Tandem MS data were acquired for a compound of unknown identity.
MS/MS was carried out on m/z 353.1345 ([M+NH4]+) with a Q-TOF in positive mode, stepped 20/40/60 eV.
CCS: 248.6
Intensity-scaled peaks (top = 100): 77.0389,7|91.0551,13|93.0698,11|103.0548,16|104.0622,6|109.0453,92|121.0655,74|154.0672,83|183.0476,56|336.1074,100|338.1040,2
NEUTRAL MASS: 335.0991
PRECURSOR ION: C17H22FN2O3S+
FRAGMENTS: 336.1074 C17H19FNO3S+; 154.0672 C8H9FNO+; 109.0453 C7H6F+
NEUTRAL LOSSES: H3N (ammonia from the adduct) to 336.1074
DIAGNOSTIC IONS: 109.0453 = fluorobenzyl; 77.0389 = phenyl
FORMULA: C17H18FNO3S
RDBE: 9
GROUPS: amide, sulfone, benzene ring, aryl fluoride
SMILES: CC(NC(=O)Cc1cccc(F)c1)c1ccc(S(C)(=O)=O)cc1
